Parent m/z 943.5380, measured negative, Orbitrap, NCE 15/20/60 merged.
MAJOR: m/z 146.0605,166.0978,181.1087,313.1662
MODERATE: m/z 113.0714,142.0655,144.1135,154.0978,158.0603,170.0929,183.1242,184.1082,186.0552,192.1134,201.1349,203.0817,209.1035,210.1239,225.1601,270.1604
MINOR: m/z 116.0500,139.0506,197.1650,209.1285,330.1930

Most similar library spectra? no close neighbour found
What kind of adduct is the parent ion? [M+HCOO]-
Best-fit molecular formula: C48H70N10O7
Ion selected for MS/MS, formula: C49H71N10O9-
Annotate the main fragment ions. 170.0929 C7H12N3O2-; 154.0978 C7H12N3O-; 144.1135 C6H14N3O-
Structure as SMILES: CCC(C)C(NC(=O)C(N)CC(C)C)C(=O)N1CCCC1C(=O)N1CCCC1C(=O)NC(Cc1ccccc1)C(=O)NC(Cc1c[nH]c2ccccc12)C(=O)NC(CCCCN)C(N)=O
